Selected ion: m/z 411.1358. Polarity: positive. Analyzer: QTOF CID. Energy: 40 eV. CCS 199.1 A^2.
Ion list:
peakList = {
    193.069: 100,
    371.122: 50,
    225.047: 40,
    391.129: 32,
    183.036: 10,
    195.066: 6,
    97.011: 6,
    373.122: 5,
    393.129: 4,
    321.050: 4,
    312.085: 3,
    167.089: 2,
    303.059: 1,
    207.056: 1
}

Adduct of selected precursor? [M+H]+. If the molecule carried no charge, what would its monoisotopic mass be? 410.1276. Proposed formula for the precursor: C20H22F3N2O2S+. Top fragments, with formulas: 391.129 C20H21F2N2O2S+, 371.122 C20H20FN2O2S+, 321.050 C15H11F2N2O2S+, 225.047 C10H7F2N2O2+, 193.069 C11H13OS+, 183.036 C8H5F2N2O+, 97.011 C5H5S+. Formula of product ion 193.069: C11H13OS+. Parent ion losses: FH (hydrogen fluoride) to 391.129. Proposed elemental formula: C20H21F3N2O2S. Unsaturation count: 10. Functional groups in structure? amide; benzene ring; thiophene; trifluoromethyl. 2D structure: CC(=O)Nc1ccc(NC(=O)c2cc3c(s2)CCCCCC3)c(C(F)(F)F)c1.
